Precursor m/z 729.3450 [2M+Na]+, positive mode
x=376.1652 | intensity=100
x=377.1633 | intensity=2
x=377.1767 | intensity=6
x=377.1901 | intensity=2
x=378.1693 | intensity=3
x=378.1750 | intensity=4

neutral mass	353.1773
formula	C17H27N3O3S
precursor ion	C34H54N6NaO6S2+
instrument	Bruker timsTOF Pro 2
collision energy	20 eV
ccs	277.7
